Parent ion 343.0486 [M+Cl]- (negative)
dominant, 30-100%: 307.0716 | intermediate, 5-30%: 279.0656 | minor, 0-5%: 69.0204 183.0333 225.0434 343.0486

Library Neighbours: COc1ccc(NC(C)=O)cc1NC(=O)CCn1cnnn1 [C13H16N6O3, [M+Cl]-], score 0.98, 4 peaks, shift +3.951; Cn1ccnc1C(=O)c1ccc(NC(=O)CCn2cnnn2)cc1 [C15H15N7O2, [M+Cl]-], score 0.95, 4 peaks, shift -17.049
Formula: C12H13ClN6O2
Precursor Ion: C12H13Cl2N6O2-
Fragments: 307.0716 C12H12ClN6O2-
Neutral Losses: ClH (hydrogen chloride) to 307.0716
Smiles: CNC(=O)c1cc(NC(=O)CCn2cnnn2)ccc1Cl
Instrument: Orbitrap ID-X
Collision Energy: 15% (normalized)
